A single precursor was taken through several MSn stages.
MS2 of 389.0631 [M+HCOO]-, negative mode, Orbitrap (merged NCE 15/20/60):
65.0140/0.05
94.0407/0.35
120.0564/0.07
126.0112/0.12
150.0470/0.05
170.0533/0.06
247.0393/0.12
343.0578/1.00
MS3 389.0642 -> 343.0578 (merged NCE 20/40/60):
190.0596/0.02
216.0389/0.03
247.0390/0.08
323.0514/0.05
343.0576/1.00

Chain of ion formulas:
C15H13ClF3N4O3- -(CH2O2)-> C14H11ClF3N4O-
FORMULA	C14H12ClF3N4O
SMILES	O=C(Nc1ccc(Cl)cc1)c1cnn2c1NCCC2C(F)(F)F
